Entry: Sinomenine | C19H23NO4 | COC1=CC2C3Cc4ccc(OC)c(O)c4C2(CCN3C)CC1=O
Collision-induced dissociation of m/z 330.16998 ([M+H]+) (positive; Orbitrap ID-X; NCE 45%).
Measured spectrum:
44.04942[100] C2H6N+
58.06500[100] C3H8N+
123.08042[12] C8H11O+
137.05981[21] C8H9O2+
151.07529[17] C9H11O2+
181.06501[58] C13H9O+
195.08062[22] C14H11O+
207.04459[32]
209.06023[34] C14H9O2+
211.07606[10] C14H11O2+
213.09127[27] C14H13O2+
223.07582[42] C15H11O2+
239.07099[45] C15H11O3+
241.08689[19] C15H13O3+
330.17077[23] C19H24NO4+
